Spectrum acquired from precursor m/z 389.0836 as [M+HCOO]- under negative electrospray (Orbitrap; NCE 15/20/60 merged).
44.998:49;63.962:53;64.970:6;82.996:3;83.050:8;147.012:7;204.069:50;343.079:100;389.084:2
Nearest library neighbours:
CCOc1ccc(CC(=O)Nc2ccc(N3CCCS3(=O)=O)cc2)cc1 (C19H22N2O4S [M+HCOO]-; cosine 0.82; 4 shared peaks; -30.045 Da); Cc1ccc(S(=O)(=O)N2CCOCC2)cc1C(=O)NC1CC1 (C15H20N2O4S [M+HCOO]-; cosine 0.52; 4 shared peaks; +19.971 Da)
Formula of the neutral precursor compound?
C14H20N2O4S2
Formula, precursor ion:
C15H21N2O6S2-
Which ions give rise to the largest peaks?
343.079 C14H19N2O4S2-, 204.069 C8H14NO3S-, 147.012 C5H7O3S-, 83.050 C5H7O-, 63.962 O2S-
Neutral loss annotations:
CH2O2 (formic acid from the adduct) to 343.079
Please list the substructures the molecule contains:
sulfone; urea; morpholine; thiophene
Suggested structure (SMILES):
O=C(NCc1cccs1)N1CCOC2(CCS(=O)(=O)CC2)C1
